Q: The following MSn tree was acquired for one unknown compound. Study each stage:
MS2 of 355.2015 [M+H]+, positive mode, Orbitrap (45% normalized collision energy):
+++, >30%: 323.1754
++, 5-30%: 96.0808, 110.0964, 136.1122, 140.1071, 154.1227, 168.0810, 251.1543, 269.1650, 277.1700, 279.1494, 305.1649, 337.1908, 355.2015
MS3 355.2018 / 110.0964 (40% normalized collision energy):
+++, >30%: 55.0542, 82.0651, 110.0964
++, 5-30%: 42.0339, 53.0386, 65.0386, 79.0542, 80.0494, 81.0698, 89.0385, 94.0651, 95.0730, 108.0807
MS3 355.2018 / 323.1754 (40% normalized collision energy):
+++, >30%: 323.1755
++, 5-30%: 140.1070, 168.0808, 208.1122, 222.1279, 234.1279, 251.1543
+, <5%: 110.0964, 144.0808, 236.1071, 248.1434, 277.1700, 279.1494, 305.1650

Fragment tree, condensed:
C21H27N2O3+, minus C14H15NO3 gives C7H12N+
C21H27N2O3+, minus CH4O gives C20H23N2O2+
Formula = C21H26N2O3
Np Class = Alkaloids / Tryptophan alkaloids
Smiles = COC(=O)C1=C2Nc3ccccc3C23CCN2CCCC(C(C)O)(C1)C23
Name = Minovincinine
